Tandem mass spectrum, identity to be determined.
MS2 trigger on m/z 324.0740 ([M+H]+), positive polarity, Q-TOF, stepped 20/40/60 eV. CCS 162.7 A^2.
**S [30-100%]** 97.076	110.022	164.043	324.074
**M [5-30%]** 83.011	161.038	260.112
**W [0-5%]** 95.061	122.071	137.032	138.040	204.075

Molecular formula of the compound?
C10H12F3N5O2S
Annotated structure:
n1(C)ncc(C)c1S(=O)(=O)Nc1cnn(CC(F)(F)F)c1
